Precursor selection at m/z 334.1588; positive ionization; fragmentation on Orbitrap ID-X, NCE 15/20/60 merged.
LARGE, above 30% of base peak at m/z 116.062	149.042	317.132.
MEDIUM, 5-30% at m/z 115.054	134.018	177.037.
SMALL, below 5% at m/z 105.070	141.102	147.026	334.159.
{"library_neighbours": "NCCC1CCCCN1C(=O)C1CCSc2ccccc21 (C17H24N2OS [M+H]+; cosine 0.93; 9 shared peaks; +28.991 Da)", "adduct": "[M+H]+", "neutral_mass": "333.1511", "candidate_formulas": "C25H19N (-0.7 ppm), C17H23N3O2S (+1.3 ppm), C14H21F6NO (-3.6 ppm); 23 CHNOPSFCl formulas within 5 ppm", "formula": "C17H23N3O2S", "fragments": "317.132 C17H21N2O2S+, 177.037 C10H9OS+, 149.042 C9H9S+, 134.018 C8H6S+, 116.062 C9H8+, 115.054 C9H7+", "smiles": "NC(=O)NCC1CCCN(C(=O)C2CCSc3ccccc32)C1"}
